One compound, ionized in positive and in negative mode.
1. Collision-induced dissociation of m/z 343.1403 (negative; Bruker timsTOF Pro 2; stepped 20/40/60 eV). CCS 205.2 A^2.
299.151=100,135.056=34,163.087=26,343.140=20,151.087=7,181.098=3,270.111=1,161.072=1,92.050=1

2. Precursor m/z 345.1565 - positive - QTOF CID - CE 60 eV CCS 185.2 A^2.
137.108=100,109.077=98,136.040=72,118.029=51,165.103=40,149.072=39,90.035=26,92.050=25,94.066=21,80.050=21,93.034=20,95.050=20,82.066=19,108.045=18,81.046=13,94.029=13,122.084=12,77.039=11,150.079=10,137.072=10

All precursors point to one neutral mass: 344.1476 from 343.1403 as [M-H]-; 344.1492 from 345.1565 as [M+H]+.
- Formula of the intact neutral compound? C17H20N4O4
- Write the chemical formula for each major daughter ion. from the [M-H]- precursor, 299.151 C16H19N4O2-, 163.087 C9H11N2O-, 151.087 C8H11N2O-, 135.056 C7H7N2O-
- 2D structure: CCc1n[nH]c(=O)c(CNC(=O)c2ccc(C(=O)O)c(C)n2)c1CC
